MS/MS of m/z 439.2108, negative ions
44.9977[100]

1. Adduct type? [M+HCOO]-
2. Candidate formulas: C15H32Cl2N8 (-0.3 ppm), C19H35ClO6 (+1.0 ppm), C21H26N6O2 (+2.2 ppm), C17H31FN2O7 (+2.7 ppm), C18H30ClF3N4 (+3.8 ppm); 37 CHNOPSFCl formulas within 5 ppm
3. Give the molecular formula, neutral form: C21H26N6O2
4. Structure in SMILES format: O=C(CCC(=O)N1CCC(c2ccccc2)=N1)N1CCCC(Cn2ccnn2)C1
5. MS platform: Orbitrap ID-X
6. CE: stepped or merged NCE 20/30/60
